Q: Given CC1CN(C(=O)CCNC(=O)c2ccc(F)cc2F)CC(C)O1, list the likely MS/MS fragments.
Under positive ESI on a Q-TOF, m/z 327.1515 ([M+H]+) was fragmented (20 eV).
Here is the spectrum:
strong (>30%): 212.052 [C10H8F2NO2+] 116.107 [C6H14NO+]
medium (5-30%): 327.152 [C16H21F2N2O3+] 170.118 [C9H16NO2+] 170.042 [C8H6F2NO+] 141.015 [C7H3F2O+]
weak (<5%): 98.097 [C6H12N+]
Collision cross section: 177.1
